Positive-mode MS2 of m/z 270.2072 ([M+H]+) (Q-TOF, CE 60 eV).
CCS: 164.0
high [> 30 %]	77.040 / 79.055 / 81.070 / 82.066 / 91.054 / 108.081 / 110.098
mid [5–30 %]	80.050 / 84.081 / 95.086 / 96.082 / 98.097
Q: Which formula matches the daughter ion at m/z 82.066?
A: C5H8N+
Q: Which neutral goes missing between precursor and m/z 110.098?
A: C8H16O3
Q: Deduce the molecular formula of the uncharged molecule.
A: C15H27NO3
Q: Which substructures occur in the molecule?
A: amide; alcohol; methoxy; pyrrolidine
Q: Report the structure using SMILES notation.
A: COC1(CC(=O)N2CCC(CO)(C(C)C)C2)CCC1
Q: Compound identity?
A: 1-[3-(hydroxymethyl)-3-(propan-2-yl)pyrrolidin-1-yl]-2-(1-methoxycyclobutyl)ethan-1-one
